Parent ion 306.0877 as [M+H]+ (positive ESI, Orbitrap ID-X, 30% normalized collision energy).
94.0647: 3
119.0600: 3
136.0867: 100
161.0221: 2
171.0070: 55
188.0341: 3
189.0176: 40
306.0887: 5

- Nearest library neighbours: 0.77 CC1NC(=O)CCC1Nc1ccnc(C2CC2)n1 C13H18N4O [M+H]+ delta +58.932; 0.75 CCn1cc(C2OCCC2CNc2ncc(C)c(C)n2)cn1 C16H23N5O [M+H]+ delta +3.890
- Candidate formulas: C9H13ClFN7O2 (+0.3 ppm), C12H14F3N3OS (-1.8 ppm), C12H12ClN7O (+4.1 ppm); 27 CHNOPSFCl formulas within 5 ppm
- Give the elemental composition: C12H12ClN7O
- What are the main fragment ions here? 171.0070 C5H4ClN4O+
- Molecule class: Organoheterocyclic compounds > Diazines > Pyrazines
- Canonical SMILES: NC(=NC(=O)c1nc(Cl)c(N)nc1N)Nc1ccccc1
